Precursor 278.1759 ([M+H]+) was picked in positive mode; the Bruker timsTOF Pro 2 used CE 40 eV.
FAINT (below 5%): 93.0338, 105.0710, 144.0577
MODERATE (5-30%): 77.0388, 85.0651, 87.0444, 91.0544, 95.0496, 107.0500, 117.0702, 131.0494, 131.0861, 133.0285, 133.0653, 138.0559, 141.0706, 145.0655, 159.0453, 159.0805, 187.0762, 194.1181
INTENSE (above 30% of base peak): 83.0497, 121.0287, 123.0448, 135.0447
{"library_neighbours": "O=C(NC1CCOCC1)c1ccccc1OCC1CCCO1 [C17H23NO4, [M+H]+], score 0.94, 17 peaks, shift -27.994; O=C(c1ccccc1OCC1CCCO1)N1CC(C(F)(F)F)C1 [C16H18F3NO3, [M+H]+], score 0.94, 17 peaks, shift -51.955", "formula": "C16H23NO3", "fragments": "159.0453 C10H7O2+, 135.0447 C8H7O2+, 123.0448 C7H7O2+, 121.0287 C7H5O2+, 83.0497 C5H7O+", "smiles": "CC(C)CNC(=O)c1ccccc1OCC1CCCO1"}
